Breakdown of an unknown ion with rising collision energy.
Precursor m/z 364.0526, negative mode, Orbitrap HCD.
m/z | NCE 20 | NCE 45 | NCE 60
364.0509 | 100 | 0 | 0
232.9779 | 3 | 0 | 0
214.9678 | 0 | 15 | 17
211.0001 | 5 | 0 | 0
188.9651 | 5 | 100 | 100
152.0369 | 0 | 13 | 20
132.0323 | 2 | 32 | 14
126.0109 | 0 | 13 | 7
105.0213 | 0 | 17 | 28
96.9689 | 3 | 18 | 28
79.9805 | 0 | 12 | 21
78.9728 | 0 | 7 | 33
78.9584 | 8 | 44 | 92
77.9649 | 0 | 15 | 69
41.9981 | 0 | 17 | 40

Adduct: [M-H]-
Fragments: 214.9678 C7H4ClN2O2S-, 126.0109 C6H5ClN-, 79.9805 H2NO2S-, 78.9728 HNO2S-, 77.9649 NO2S-, 41.9981 CNO-
Formula: C16H16ClN3O3S
Smiles: c1cccc2c1N(NC(=O)c1ccc(Cl)c(S(N)(=O)=O)c1)C(C)C2
Name: Indapamide
